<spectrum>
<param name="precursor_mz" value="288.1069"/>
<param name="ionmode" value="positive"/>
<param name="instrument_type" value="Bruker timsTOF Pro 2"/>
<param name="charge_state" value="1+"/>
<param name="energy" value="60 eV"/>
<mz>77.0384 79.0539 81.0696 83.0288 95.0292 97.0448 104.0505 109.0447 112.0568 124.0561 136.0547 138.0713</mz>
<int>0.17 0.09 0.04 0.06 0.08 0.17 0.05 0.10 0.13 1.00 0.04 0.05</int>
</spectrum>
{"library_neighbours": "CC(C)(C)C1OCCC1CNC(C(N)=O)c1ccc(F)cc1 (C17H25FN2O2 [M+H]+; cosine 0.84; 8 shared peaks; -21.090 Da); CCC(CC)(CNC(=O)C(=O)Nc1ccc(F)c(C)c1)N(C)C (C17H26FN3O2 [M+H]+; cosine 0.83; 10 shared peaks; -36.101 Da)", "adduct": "[M+H]+", "formula": "C13H18FNO3S", "smiles": "Cc1cc(F)ccc1NS(=O)(=O)CC1CCCCO1"}
